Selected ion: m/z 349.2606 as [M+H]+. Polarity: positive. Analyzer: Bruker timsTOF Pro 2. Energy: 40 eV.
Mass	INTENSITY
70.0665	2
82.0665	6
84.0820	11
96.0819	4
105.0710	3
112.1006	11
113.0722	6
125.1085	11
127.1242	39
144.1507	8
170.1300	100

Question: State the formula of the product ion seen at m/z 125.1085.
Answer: C7H13N2+
Question: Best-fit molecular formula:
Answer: C19H32N4O2
Question: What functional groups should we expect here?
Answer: tertiary amine, urea, benzene ring, piperazine
Question: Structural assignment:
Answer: CC(C)OCc1cccc(CNC(=O)NCC2CN(C)CCN2C)c1
